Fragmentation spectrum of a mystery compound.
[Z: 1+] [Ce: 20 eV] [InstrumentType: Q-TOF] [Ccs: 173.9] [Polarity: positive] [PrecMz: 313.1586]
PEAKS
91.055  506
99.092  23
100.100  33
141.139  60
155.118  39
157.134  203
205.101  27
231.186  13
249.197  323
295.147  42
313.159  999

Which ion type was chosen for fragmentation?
[M+H]+
Ion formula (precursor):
C15H25N2O3S+
Dominant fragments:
295.147 C15H23N2O2S+, 157.134 C8H17N2O+, 155.118 C8H15N2O+, 141.139 C8H17N2+, 91.055 C7H7+
Formula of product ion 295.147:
C15H23N2O2S+
Parent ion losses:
H2O (water) to 295.147
Formula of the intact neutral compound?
C15H24N2O3S
Ring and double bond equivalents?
5
Detected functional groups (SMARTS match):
alcohol, tertiary amine, sulfonamide, benzene ring, piperazine
Proposed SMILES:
CCC(O)CN1CCN(S(=O)(=O)Cc2ccccc2)CC1
